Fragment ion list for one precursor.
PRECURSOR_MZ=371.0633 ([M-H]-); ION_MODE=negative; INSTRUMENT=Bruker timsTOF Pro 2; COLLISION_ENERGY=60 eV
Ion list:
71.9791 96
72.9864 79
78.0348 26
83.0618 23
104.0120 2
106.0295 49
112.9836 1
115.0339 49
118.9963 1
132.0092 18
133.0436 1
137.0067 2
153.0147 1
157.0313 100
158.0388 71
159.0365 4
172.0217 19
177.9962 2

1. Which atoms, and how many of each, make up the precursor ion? C14H13F2N4O4S-
2. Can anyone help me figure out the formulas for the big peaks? 172.0217 C7H4F2NO2-; 106.0295 C6H4NO-; 78.0348 C5H4N-
3. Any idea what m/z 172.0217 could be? C7H4F2NO2-
4. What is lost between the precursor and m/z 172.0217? C7H9N3O2S
5. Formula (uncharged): C14H14F2N4O4S
6. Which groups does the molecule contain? amide, thioether, benzene ring
7. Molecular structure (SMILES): CCCn1c(O)nnc1SCC(=O)Nc1ccc2c(c1)OC(F)(F)O2
